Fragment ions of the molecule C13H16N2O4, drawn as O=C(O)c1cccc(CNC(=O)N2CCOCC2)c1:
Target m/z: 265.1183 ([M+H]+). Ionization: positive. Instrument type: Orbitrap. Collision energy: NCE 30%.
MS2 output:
major [30-100%]: m/z 88.076
moderate [5-30%]: m/z 70.065,86.060,114.055,135.044,160.039,265.118
minor [0-5%]: m/z 70.029
